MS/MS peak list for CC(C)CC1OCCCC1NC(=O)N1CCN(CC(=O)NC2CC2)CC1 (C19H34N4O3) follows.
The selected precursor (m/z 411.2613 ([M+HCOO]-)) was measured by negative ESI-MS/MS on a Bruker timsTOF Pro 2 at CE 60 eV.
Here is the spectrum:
[182.129 <100> C9H16N3O-; 125.071 <14> C6H9N2O-; 80.050 <11> C5H6N-; 180.115 <9> C9H14N3O-; 70.029 <6> C3H4NO-]
